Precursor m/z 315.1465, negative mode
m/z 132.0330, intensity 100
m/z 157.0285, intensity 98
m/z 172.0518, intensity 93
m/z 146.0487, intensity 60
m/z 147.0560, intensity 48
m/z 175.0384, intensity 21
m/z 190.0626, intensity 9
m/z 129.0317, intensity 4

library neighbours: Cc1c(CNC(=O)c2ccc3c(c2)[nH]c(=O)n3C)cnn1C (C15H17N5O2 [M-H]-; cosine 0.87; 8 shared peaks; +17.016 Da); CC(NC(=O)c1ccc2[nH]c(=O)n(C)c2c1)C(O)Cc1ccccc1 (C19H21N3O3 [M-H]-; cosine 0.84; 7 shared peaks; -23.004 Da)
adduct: [M-H]-
candidate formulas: C16H20N4O3 (+0.7 ppm), C10H22F2N4O5 (-6.5 ppm), C16H20F4N2 (-7.9 ppm), C12H26ClFN2O4 (-8.7 ppm), C12H16N10O (+9.2 ppm); 38 CHNOPSFCl formulas within 10 ppm
formula: C16H20N4O3
smiles: CNC(=O)C1(NC(=O)c2ccc3[nH]c(=O)n(C)c3c2)CCCC1
instrument: Bruker timsTOF Pro 2
collision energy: 60 eV
ccs: 184.2
